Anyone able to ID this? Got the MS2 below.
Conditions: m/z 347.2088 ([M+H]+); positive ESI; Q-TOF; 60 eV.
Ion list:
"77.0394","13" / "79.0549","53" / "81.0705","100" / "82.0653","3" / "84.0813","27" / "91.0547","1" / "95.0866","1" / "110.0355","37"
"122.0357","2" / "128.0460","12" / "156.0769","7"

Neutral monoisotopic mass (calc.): 346.2005. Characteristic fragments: 84.0813 = tetrahydropyridinium (piperidine type). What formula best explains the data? C18H26N4O3. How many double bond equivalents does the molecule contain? 8. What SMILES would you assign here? CCOC(=O)c1c[nH]n(C2CCN(C(=O)C3CC=CCC3)CC2)c1=N.
